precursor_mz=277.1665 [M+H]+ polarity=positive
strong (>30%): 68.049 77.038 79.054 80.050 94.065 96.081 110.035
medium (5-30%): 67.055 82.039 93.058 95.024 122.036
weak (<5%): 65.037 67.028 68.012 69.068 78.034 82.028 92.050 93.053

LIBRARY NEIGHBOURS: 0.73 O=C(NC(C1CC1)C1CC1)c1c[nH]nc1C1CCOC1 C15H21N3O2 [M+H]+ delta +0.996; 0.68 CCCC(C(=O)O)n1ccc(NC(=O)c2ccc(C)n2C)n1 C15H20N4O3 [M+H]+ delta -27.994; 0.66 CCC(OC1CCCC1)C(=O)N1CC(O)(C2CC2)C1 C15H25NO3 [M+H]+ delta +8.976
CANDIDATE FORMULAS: C14H20N4O2 (+2.2 ppm), C9H21ClN8 (+5.3 ppm), C9H20F4N4O (+6.9 ppm); 8 CHNOPSFCl formulas within 10 ppm
FORMULA: C14H20N4O2
SMILES: n1cc(NC(=O)N2CC(O)C3(CC3)C2)cn1CC1CC1
NAME: N-[1-(cyclopropylmethyl)-1H-pyrazol-4-yl]-7-hydroxy-5-azaspiro[2.4]heptane-5-carboxamide
INSTRUMENT: Bruker timsTOF Pro 2
COLLISION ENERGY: 60 eV
CCS: 174.3
